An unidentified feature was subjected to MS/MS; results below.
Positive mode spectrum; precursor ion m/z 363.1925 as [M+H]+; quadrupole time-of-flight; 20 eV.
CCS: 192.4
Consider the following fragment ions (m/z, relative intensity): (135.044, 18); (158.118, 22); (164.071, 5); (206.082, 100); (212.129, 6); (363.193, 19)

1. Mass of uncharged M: 362.1842
2. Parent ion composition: C19H27N2O5+
3. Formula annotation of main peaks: 206.082 C11H12NO3+; 158.118 C8H16NO2+; 135.044 C8H7O2+
4. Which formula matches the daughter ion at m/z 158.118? C8H16NO2+
5. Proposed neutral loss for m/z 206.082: C8H15NO2
6. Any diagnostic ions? 135.044 = methylenedioxybenzyl or methoxybenzoyl
7. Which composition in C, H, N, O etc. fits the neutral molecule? C19H26N2O5
8. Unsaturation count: 8
9. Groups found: ester, amide, methoxy, benzene ring, piperidine
10. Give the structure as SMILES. CCOC(=O)C1CCN(C(=O)CCNC(=O)c2ccccc2OC)CC1
